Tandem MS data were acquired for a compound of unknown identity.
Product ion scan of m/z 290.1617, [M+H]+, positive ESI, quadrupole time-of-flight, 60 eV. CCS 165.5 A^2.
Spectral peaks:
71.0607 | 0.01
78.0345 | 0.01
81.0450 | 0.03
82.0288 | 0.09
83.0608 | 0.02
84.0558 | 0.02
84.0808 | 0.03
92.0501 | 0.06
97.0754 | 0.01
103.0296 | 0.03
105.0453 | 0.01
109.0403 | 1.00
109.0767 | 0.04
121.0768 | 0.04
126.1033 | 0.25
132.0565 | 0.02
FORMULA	C14H19N5O2
SMILES	CCc1nc(C2CCCN(C(=O)c3cn[nH]c3C)C2)no1
